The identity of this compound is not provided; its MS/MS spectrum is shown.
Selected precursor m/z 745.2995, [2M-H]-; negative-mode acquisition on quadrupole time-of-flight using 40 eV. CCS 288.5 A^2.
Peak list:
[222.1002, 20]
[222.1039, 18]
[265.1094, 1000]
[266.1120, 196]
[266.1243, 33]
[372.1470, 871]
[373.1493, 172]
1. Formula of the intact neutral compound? C21H19N5O2
2. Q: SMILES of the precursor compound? CCn1ncc2c(C(=O)NCc3ccc(O)nc3)cc(-c3ccccc3)nc21
3. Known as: 1-ethyl-N-[(6-hydroxypyridin-3-yl)methyl]-6-phenyl-1H-pyrazolo[3,4-b]pyridine-4-carboxamide
